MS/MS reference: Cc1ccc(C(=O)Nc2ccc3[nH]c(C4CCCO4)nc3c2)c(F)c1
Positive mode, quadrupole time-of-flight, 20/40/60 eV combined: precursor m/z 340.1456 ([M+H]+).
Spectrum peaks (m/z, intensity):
mz: [83.029,109.045,137.040,146.072,172.063,184.087,185.095,187.087,270.103,283.112,296.120,309.127,310.135,320.120,322.135,340.146]
intensity: [3,13,62,3,2,3,4,4,7,5,2,4,9,2,19,100]
annotation: [null,"C7H6F+","C8H6FO+",null,"C10H8N2O+","C11H10N3+",null,"C11H11N2O+","C15H13FN3O+",null,"C17H15FN3O+","C18H16FN3O+","C18H17FN3O+",null,"C19H17FN3O+","C19H19FN3O2+"]
